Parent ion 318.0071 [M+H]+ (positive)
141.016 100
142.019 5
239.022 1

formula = C12H9F2NO3S2
fragments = 141.016 C7H3F2O+
rdbe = 8
groups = amide, sulfone, benzene ring, thiophene, aryl fluoride
smiles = CS(=O)(=O)c1ccsc1NC(=O)c1ccc(F)cc1F
name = 2,4-difluoro-N-(3-methanesulfonylthiophen-2-yl)benzamide
instrument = Bruker timsTOF Pro 2
collision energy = 20 eV
ccs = 161.3
